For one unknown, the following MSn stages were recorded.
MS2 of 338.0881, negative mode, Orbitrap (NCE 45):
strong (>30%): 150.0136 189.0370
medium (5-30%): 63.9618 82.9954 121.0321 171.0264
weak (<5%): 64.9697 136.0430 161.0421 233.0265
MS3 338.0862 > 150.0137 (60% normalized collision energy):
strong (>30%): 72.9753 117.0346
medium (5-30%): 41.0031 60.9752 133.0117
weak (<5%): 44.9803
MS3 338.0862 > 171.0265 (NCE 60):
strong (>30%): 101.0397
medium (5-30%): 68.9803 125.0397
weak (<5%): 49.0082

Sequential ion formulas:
C16H20NO3S2- -(C5H13NO3S)-> C11H7S-
How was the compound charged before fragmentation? [M-H]-
Empirical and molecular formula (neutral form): C16H21NO3S2
Report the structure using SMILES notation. CC(C)CS(=O)(=O)NCc1ccc(C(O)c2ccccc2)s1
